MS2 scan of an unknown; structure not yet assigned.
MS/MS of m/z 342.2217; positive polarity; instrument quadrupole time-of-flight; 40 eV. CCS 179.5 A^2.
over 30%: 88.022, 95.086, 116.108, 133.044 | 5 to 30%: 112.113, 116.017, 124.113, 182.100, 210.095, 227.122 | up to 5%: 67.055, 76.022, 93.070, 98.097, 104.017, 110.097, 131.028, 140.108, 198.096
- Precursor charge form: [M+H]+
- Neutral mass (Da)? 341.2137
- Proposed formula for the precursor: C17H32N3O2S+
- Interpreted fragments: 116.108 C6H14NO+; 95.086 C7H11+; 88.022 C3H6NS+
- Calculated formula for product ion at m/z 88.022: C3H6NS+
- How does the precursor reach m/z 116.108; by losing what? C11H18N2OS
- What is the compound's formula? C17H31N3O2S
- DBE: 4
- Functional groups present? amide; secondary amine; tertiary amine; thioether; morpholine
- Structure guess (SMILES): CC1(C)CN(C2(CNC(=O)C3CSCN3)CCCCC2)CCO1
